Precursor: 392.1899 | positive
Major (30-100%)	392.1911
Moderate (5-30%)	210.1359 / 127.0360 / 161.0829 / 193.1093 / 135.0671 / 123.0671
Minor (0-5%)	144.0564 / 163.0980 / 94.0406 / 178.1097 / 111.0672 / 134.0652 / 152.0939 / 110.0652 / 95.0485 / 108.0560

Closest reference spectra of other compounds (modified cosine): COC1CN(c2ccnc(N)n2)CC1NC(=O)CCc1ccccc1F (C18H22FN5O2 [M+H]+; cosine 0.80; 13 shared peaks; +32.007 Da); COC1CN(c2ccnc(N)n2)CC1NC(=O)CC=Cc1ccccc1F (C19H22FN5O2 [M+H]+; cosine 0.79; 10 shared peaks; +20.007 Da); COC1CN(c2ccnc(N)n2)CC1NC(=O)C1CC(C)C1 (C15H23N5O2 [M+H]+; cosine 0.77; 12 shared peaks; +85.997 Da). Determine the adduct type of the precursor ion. [M+H]+. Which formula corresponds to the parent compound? C19H23F2N5O2. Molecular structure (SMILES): COC1CN(c2ccnc(N)n2)CC1NC(=O)CCCc1cc(F)ccc1F. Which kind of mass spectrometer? Bruker timsTOF Pro 2. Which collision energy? stepped 20/40/60 eV. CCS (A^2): 191.7.
